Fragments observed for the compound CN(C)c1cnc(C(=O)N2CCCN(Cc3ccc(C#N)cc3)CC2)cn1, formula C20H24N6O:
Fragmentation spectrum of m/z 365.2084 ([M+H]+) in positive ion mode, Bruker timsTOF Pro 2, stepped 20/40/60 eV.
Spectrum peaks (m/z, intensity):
80.0373, 16; 95.0609, 67; 122.0719, 21; 150.0670, 100; 173.1079, 2; 207.1248, 13; 365.2096, 78
